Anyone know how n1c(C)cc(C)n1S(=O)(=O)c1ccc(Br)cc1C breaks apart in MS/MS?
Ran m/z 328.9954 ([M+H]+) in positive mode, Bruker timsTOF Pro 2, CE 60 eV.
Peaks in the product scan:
       m/z          I Annotation
--------------------------------
    89.039      0.748      C7H5+
    90.047      1.000      C7H6+
   168.966      0.199    C7H6Br+
